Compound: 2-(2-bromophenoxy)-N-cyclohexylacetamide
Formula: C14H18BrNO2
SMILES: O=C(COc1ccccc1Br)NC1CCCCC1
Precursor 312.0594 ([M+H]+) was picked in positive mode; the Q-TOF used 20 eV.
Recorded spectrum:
229.9817 999 C8H9BrNO2+
312.0599 868 C14H19BrNO2+
184.9603 423 C7H6BrO+
140.1078 177 C8H14NO+
83.0858 72 C6H11+
201.9869 51 C7H9BrNO+
112.1121 23 C7H14N+
Collision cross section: 165.0
